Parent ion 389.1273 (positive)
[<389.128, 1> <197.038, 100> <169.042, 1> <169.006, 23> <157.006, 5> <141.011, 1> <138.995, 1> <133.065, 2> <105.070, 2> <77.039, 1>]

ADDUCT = [M+H]+
FORMULA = C20H21ClN2O4
PRECURSOR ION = C20H22ClN2O4+
FRAGMENTS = 169.006 C8H6ClO2+, 157.006 C7H6ClO2+
SMILES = N(C)C(=O)C1CN(Cc2cc(Cl)c3c(c2)OCCCO3)c2ccccc2O1
INSTRUMENT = Bruker timsTOF Pro 2
COLLISION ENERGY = 20/40/60 eV combined
CCS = 191.1
